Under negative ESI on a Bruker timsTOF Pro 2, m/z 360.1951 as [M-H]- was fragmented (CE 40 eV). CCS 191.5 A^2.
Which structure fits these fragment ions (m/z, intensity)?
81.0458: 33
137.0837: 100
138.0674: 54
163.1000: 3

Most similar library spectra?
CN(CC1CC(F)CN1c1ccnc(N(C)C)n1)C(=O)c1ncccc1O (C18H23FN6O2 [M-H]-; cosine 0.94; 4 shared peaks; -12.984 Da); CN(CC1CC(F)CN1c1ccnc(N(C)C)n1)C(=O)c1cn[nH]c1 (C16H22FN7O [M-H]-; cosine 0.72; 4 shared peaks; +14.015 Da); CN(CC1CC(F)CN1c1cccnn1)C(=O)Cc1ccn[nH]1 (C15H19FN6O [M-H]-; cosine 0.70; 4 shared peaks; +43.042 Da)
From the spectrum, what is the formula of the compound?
C17H24FN7O
Determine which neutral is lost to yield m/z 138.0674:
C11H15FN4
Functional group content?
amide, pyrrolidine, imidazole, pyrimidine
Annotated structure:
Cc1nc(C(=O)N(C)CC2CC(F)CN2c2ccnc(N(C)C)n2)c[nH]1
